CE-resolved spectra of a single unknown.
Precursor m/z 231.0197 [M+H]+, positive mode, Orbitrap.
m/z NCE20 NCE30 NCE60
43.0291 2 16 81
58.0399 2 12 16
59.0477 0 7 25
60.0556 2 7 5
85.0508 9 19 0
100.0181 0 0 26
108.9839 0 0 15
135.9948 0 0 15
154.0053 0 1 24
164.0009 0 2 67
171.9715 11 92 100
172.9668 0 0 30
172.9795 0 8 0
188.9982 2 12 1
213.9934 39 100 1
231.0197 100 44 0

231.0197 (C8H9Cl2N4+) dominates at low energy and 171.9715 (C7H4Cl2N+) at high energy.
1. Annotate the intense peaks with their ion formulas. 213.9934 C8H6Cl2N3+, 171.9715 C7H4Cl2N+, 135.9948 C7H3ClN+, 108.9839 C6H2Cl+, 100.0181 C7H2N+, 85.0508 C2H5N4+, 59.0477 CH5N3+, 58.0399 CH4N3+
2. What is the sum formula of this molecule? C8H8Cl2N4
3. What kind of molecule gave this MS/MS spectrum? Halobenzenes
4. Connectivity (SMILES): NC(N)=NN=Cc1c(Cl)cccc1Cl
5. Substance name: guanabenz
